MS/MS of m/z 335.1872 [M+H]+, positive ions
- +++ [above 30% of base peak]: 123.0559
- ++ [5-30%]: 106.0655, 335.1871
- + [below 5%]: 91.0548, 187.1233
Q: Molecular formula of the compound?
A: C20H22N4O
Q: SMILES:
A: Cc1c(C(=O)N(Cc2ccccc2)C(C)c2ccccn2)cnn1C
Q: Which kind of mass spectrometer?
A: Bruker timsTOF Pro 2
Q: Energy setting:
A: stepped 20/40/60 eV
Q: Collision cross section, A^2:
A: 178.7
